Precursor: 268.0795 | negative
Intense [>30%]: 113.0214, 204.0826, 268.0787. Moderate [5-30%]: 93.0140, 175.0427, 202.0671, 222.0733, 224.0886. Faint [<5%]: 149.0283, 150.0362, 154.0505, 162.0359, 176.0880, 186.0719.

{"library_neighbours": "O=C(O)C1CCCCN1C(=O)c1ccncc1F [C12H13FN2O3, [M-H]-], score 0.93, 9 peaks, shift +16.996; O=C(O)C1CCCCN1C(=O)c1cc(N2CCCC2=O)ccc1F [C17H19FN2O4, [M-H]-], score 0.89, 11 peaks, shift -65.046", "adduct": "[M-H]-", "neutral_mass": "269.0863", "formula": "C13H13F2NO3", "fragments": "224.0886 C12H12F2NO-; 204.0826 C12H11FNO-; 202.0671 C12H9FNO-; 113.0214 C6H3F2-; 93.0140 C6H2F-", "neutral_losses": "CO2 (carbon dioxide) to 224.0886", "smiles": "Fc1ccc(F)c(C(=O)N2CCCCC2C(=O)O)c1", "instrument": "Bruker timsTOF Pro 2", "collision_energy": "20 eV", "ccs": "158.1"}
